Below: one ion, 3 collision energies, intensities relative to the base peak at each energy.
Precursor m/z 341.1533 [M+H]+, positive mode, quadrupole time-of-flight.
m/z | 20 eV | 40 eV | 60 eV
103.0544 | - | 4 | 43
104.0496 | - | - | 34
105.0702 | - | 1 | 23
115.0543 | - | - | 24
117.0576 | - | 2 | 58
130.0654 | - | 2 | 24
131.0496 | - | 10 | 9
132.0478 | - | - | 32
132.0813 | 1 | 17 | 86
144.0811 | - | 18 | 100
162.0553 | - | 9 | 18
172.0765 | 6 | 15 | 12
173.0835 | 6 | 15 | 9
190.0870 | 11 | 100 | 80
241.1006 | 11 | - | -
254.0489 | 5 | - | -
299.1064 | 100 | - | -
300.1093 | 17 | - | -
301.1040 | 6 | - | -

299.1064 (C13H19N2O4S+) is most intense at low collision energy but is overtaken by 144.0811 (C10H10N+) at high collision energy.
FRAGMENTS	299.1064 C13H19N2O4S+, 241.1006 C11H17N2O2S+, 190.0870 C11H12NO2+, 173.0835 C11H11NO+, 172.0765 C11H10NO+, 144.0811 C10H10N+, 132.0813 C9H10N+, 130.0654 C9H8N+
FORMULA	C16H24N2O4S
SMILES	CC(C)OCC(=O)N1CCCc2ccc(S(=O)(=O)N(C)C)cc21
NAME	N,N-dimethyl-1-[2-(propan-2-yloxy)acetyl]-1,2,3,4-tetrahydroquinoline-7-sulfonamide
